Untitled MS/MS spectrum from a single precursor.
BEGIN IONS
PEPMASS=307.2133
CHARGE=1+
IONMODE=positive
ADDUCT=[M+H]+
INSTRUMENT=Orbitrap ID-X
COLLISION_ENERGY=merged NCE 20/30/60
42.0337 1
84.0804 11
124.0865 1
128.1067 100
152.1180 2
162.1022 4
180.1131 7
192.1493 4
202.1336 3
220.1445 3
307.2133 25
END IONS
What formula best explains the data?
C16H26N4O2
SMILES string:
CC(C)(C(=O)Nc1cc(C2CCCC2)[nH]n1)N1CCOCC1
